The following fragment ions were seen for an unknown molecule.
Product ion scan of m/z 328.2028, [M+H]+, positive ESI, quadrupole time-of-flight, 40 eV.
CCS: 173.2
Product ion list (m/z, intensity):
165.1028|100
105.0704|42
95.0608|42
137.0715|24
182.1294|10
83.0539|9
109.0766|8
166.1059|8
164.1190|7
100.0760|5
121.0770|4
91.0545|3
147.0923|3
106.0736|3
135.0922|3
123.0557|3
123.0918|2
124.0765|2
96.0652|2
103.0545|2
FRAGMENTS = 182.1294 C9H16N3O+; 165.1028 C9H13N2O+; 137.0715 C7H9N2O+; 105.0704 C8H9+; 95.0608 C5H7N2+
FORMULA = C19H25N3O2
RDBE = 9
SMILES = C1CCC(NC(=O)CC(C)c2ccccc2)C(c2cnn(C)c2)O1
